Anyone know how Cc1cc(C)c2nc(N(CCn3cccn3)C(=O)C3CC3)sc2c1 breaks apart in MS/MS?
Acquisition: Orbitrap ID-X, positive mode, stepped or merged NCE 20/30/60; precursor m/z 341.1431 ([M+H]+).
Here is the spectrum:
peak_mz|Relative intensity
69.0333|25
160.0753|11
164.0530|6
205.0795|86
214.0432|9
256.0538|29
273.1157|100
341.1428|14
